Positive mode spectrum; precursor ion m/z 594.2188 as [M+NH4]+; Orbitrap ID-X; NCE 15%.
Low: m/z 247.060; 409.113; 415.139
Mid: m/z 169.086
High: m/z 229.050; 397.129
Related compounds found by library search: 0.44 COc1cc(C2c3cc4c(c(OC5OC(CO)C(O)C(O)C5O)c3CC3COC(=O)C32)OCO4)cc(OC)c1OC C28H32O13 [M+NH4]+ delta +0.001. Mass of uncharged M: 576.1843. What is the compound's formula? C28H32O13. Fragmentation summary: 415.139 C22H23O8+, 397.129 C22H21O7+, 247.060 C13H11O5+, 229.050 C13H9O4+, 169.086 C9H13O3+. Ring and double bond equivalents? 13. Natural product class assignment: Shikimates and Phenylpropanoids > Lignans. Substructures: lactone, alcohol, methoxy, glycoside, benzene ring. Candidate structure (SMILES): COc1cc(C2c3cc4c(cc3C(OC3OC(CO)C(O)C(O)C3O)C3COC(=O)C23)OCO4)cc(OC)c1OC. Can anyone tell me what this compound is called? Podophyllotoxin 4-O-glucoside.
